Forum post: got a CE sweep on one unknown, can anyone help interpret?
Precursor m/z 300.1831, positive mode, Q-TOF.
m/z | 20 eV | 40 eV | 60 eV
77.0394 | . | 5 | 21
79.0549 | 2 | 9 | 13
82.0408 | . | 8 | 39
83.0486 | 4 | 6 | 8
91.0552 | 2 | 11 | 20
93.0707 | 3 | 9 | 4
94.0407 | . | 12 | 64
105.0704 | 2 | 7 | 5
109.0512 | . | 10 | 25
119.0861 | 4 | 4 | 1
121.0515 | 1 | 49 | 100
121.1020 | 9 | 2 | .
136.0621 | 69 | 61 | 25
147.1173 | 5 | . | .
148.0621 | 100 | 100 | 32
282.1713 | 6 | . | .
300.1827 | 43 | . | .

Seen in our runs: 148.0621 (C6H6N5+) tops the low-energy scan, 121.0515 (C5H5N4+) tops the high-energy scan.
Q: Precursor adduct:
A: [M+H]+
Q: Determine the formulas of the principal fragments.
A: 148.0621 C6H6N5+; 136.0621 C5H6N5+; 121.0515 C5H5N4+; 91.0552 C7H7+; 79.0549 C6H7+; 77.0394 C6H5+
Q: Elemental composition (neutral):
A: C16H21N5O
Q: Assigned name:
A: 1-(oxan-4-yl)-2-{[1,2,4]triazolo[4,3-a]pyrazin-8-yl}-2-azaspiro[3.3]heptane
Q: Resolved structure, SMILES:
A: c1cn2cnnc2c(N2CC3(CCC3)C2C2CCOCC2)n1
